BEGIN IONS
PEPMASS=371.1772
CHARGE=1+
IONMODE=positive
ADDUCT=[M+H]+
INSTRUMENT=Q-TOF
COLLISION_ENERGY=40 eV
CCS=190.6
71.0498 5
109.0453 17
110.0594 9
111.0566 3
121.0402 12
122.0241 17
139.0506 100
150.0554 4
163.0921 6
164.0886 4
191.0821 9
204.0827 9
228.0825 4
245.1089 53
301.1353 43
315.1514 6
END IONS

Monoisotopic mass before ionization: 370.1693. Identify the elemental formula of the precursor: C21H24FN2O3+. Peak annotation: 301.1353 C17H18FN2O2+, 245.1089 C14H14FN2O+, 139.0506 C6H7N2O2+, 122.0241 C6H4NO2+, 109.0453 C7H6F+. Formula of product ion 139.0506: C6H7N2O2+. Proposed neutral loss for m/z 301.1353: C4H6O. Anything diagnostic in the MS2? 109.0453 = fluorobenzyl. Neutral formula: C21H23FN2O3. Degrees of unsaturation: 11. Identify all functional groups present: amide; benzene ring; pyridine; aryl fluoride. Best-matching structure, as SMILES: O=C(NC1(Cc2cccc(F)c2)CCC1)c1ccnc(OC2CCOC2)c1.
